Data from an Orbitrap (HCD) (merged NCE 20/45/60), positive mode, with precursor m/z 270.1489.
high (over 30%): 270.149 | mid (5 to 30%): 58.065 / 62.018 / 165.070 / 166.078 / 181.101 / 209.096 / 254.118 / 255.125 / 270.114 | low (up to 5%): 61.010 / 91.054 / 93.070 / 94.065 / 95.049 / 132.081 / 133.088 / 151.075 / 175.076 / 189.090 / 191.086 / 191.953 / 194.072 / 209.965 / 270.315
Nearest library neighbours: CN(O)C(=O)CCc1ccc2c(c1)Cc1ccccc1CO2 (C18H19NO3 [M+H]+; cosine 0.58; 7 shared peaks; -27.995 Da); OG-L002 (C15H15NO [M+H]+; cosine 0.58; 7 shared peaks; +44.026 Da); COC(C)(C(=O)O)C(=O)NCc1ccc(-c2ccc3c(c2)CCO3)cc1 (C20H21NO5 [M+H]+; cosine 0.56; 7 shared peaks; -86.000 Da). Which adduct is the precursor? [M+H-H2O]+. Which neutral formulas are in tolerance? C17H21NO3 (+0.2 ppm), C7H19F2N7O3 (+1.5 ppm), C12H21F4NO2 (+4.7 ppm); 11 CHNOPSFCl formulas within 5 ppm. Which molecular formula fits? C17H21NO3. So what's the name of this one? galanthamine. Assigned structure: C1C(O)C=CC23CCN(C)Cc4ccc(OC)c(c42)OC13. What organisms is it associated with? Narcissus confusus, Lycoris sanguinea, among others.
